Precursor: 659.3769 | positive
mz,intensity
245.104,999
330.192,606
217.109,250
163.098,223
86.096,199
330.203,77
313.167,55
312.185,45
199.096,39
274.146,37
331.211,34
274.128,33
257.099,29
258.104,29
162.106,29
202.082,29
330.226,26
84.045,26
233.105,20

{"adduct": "[2M+H]+", "formula": "C17H23N5O2", "precursor_ion": "C34H47N10O4+", "fragments": "330.192 C17H24N5O2+, 313.167 C17H21N4O2+, 245.104 C12H13N4O2+, 217.109 C11H13N4O+, 163.098 C8H11N4+, 86.096 C5H12N+", "rdbe": "9", "name": "N-{1,3-dimethyl-1H-pyrazolo[3,4-b]pyridin-5-yl}-1-(2-methylpropyl)-5-oxopyrrolidine-3-carboxamide", "smiles": "Cc1nn(C)c2ncc(NC(=O)C3CC(=O)N(CC(C)C)C3)cc12", "instrument": "Bruker timsTOF Pro 2", "collision_energy": "60 eV", "ccs": "258.0"}
